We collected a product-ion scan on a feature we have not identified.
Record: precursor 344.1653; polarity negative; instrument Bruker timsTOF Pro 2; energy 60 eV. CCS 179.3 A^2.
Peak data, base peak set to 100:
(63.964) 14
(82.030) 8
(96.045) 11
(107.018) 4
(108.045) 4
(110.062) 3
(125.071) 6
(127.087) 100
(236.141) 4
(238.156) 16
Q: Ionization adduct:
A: [M-H]-
Q: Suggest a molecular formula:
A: C15H27N3O4S
Q: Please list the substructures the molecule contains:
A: amide, lactam, sulfonamide, piperidine
Q: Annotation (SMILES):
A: CCCS(=O)(=O)N1CCCCC1C(=O)NCCC1CCC(=O)N1
